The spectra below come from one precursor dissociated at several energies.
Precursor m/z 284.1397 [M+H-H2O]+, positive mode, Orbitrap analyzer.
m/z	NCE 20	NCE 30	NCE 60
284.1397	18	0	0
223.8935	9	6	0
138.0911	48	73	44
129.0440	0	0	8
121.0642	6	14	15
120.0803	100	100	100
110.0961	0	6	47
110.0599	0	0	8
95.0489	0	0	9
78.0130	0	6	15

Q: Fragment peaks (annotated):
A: 138.0911 C8H12NO+, 121.0642 C8H9O+, 120.0803 C8H10N+, 110.0961 C7H12N+
Q: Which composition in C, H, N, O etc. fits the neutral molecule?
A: C16H19N3O3
Q: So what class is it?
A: Diazanaphthalenes
Q: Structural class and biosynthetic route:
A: Alkaloids / Anthranilic acid alkaloids / Quinazoline alkaloids
Q: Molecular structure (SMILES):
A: O=C(CC1NCCCC1O)Cn1cnc2ccccc2c1=O
Q: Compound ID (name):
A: Febrifugine
Q: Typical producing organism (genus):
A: Hydrangea
